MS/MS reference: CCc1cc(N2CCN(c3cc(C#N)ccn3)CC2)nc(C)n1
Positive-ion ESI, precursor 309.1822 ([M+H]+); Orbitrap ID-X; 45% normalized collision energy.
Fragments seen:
strong (>30%): 164.1182 172.0868
medium (5-30%): 146.0711 309.1821
weak (<5%): 123.0915 137.1073
